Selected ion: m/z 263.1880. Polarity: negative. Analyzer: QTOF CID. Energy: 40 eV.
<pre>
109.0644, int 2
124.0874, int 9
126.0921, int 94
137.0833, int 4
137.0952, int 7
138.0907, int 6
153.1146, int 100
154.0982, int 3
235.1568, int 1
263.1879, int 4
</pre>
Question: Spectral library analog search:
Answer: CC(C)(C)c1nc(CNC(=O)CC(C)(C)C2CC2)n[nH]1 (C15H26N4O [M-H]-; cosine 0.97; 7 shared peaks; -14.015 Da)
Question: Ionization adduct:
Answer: [M-H]-
Question: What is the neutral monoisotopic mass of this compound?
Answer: 264.1950
Question: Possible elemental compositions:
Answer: C14H24N4O (+1.0 ppm), C13H29ClN2O (-5.9 ppm), C7H21FN10 (+6.8 ppm); 6 CHNOPSFCl formulas within 10 ppm
Question: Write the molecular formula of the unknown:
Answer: C14H24N4O
Question: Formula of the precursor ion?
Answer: C14H23N4O-
Question: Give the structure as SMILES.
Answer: CC(C)(C)c1nc(CNC(=O)CCC2CCC2)n[nH]1
